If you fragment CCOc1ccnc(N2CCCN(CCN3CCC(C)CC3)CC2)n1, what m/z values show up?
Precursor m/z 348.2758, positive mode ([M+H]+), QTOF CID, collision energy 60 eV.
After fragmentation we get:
  82.0288 : 17
  84.0807 : 47
  124.0506 : 33
  126.1280 : 100
  150.0662 : 58
  152.0819 : 28
  164.0822 : 22
  178.0980 : 72
CCS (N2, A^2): 178.7
